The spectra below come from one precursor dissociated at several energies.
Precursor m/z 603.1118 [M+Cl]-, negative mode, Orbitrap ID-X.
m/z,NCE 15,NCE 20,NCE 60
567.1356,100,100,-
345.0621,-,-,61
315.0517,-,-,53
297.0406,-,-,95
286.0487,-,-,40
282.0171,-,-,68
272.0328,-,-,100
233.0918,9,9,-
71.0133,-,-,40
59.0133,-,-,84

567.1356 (C25H27O15-) is most intense at low collision energy but is overtaken by 272.0328 (C14H8O6-) at high collision energy.
Q: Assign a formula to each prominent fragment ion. 567.1356 C25H27O15-, 345.0621 C17H13O8-, 315.0517 C16H11O7-, 297.0406 C16H9O6-, 286.0487 C15H10O6-, 282.0171 C15H6O6-, 272.0328 C14H8O6-, 71.0133 C3H3O2-. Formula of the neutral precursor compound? C25H28O15. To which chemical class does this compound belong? Organoheterocyclic compounds > Benzopyrans. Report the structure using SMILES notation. COc1cc2c(=O)c3c(O)c(C4OC(CO)C(O)C(O)C4OC4OCC(O)(CO)C4O)c(O)cc3oc2cc1O. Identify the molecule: Polygalaxanthone XI. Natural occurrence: Polygala tenuifolia.
